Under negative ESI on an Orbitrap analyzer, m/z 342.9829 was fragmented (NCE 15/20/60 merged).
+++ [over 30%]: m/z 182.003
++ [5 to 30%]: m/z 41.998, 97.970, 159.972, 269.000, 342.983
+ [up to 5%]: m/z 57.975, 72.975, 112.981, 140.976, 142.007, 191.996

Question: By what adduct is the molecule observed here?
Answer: [M-H]-
Question: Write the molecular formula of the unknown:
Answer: C12H10Cl2N4O2S
Question: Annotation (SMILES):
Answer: Cc1n[nH]c(SCC(=O)Nc2c(Cl)cccc2Cl)nc1=O
